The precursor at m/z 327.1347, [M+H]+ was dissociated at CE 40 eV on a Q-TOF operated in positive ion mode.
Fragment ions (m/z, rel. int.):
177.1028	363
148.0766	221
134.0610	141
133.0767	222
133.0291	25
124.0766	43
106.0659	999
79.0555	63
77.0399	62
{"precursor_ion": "C18H19N2O4+", "fragments": "177.1028 C10H13N2O+, 133.0767 C8H9N2+, 106.0659 C7H8N+", "diagnostic_ions": "77.0399 = phenyl", "formula": "C18H18N2O4", "groups": "carboxylic acid, amide, benzene ring, pyridine", "smiles": "Cc1cnc(C(=O)N2CCOc3ccccc3C2C(=O)O)cc1C", "name": "4-(4,5-dimethylpyridine-2-carbonyl)-2,3,4,5-tetrahydro-1,4-benzoxazepine-5-carboxylic acid"}
